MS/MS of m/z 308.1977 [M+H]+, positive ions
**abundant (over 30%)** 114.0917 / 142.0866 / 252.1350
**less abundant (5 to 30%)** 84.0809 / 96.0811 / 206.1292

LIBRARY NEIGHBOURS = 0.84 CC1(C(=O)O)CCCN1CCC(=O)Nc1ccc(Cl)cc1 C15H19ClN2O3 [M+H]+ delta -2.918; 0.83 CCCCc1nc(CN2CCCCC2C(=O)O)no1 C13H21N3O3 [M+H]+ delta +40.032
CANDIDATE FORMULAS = C9H25N9OS (+0.5 ppm), C13H26FN3O4 (-1.0 ppm), C14H30NO4P (-2.7 ppm), C16H25N3O3 (+2.7 ppm), C14H27F2N3S (+3.4 ppm); 14 CHNOPSFCl formulas within 10 ppm
FORMULA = C16H25N3O3
FRAGMENTS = 252.1350 C12H18N3O3+, 206.1292 C11H16N3O+, 142.0866 C7H12NO2+, 114.0917 C6H12NO+, 84.0809 C5H10N+
NEUTRAL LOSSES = C4H8 (butene) to 252.1350
SMILES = CC(C)(C)OC(=O)C1(C)CCCN1Cc1noc(C2CC2)n1
NAME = tert-butyl 1-[(5-cyclopropyl-1,2,4-oxadiazol-3-yl)methyl]-2-methylpyrrolidine-2-carboxylate
INSTRUMENT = Bruker timsTOF Pro 2
COLLISION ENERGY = stepped 20/40/60 eV
CCS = 176.3
